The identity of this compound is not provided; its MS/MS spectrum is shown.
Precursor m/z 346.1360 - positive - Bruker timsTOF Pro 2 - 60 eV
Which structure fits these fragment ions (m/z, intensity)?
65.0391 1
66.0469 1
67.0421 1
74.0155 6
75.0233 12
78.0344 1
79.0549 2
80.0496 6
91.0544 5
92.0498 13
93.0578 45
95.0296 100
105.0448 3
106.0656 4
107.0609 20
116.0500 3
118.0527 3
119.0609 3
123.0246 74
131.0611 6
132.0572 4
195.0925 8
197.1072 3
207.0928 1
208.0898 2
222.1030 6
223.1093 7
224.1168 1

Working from [M+H]+: M = 346.1360 - 1.0073 = 345.1287 Da.
Tolerance 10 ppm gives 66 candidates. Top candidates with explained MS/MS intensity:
C18H17F2N3O2 -0.5 ppm, 100%
C21H16FN3O +2.8 ppm, 100%
C11H14F3N9O +4.0 ppm, 100%
Tie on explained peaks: C21H16FN3O vs C18H17F2N3O2. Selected C21H16FN3O at +2.8 ppm, RDBE 15.
What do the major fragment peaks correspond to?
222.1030 C14H12N3+, loss of C7H5FO
123.0246 C7H4FO+, loss of C14H13N3
95.0296 C6H4F+, loss of C15H13N3O
93.0578 C6H7N+, loss of C15H10FN2O
92.0498 C6H6N+, loss of C15H11FN2O
75.0233 C6H3+, loss of C15H14FN3O
Q: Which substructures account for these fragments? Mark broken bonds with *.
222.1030 *Nc1c(-c2ccccc2)nc2c(C)cccn12
123.0246 *C(=O)c1ccc(F)cc1
95.0296 *c1ccc(F)cc1
75.0233 *c1ccccc1
The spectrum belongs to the C21H16FN3O compound Cc1cccn2c(NC(=O)c3ccc(F)cc3)c(-c3ccccc3)nc12.
